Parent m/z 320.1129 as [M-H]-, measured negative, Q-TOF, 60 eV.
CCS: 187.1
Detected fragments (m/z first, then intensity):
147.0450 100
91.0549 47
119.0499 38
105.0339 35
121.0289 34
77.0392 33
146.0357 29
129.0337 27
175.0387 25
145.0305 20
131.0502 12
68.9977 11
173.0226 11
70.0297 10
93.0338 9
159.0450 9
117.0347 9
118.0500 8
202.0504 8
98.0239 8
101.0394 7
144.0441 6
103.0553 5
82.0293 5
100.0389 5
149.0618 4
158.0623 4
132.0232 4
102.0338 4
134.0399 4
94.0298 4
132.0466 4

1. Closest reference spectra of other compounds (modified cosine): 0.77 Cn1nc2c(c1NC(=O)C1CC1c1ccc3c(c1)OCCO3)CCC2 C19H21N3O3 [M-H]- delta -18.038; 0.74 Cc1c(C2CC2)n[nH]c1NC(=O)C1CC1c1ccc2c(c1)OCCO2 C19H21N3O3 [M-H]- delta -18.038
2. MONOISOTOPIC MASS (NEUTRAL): 321.1212
3. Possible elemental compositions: C9H16FN7O5 (+1.5 ppm), C16H19NO6 (-3.3 ppm), C9H19N7O4S (-5.4 ppm), C17H17F2NO3 (+7.9 ppm), C10H20F4N3O2P (-8.6 ppm); 46 CHNOPSFCl formulas within 10 ppm
4. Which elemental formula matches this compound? C16H19NO6
5. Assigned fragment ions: 147.0450 C9H7O2-; 146.0357 C9H6O2-; 129.0337 C9H5O-; 121.0289 C7H5O2-; 119.0499 C8H7O-; 105.0339 C7H5O-; 91.0549 C7H7-; 77.0392 C6H5-
6. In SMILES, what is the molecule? CC(O)(CNC(=O)C1CC1c1ccc2c(c1)OCCO2)C(=O)O
